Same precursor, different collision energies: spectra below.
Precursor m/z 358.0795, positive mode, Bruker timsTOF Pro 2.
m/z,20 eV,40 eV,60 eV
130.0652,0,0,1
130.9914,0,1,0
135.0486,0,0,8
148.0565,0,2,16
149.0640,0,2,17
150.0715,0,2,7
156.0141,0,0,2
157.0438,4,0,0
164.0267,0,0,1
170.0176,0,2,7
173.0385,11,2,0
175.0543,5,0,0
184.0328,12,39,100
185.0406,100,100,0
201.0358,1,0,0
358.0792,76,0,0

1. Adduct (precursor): [M+H]+
2. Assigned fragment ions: 184.0328 C9H8ClFN+, 148.0565 C9H7FN+
3. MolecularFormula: C15H17ClFN3O2S
4. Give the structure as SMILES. CC(C)n1cnc(S(=O)(=O)N2CCCc3c(Cl)ccc(F)c32)c1
5. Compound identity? 5-chloro-8-fluoro-1-{[1-(propan-2-yl)-1H-imidazol-4-yl]sulfonyl}-1,2,3,4-tetrahydroquinoline
